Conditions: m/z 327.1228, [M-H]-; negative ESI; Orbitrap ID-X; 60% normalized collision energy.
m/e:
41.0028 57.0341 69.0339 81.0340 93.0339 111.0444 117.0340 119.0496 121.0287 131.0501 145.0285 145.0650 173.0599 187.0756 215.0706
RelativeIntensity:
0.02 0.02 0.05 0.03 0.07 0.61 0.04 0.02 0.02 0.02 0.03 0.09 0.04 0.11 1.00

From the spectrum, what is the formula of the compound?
C19H20O5
What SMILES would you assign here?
O=C1CCCC(O)=C1C(C1=C(O)CCCC1=O)c1ccc(O)cc1
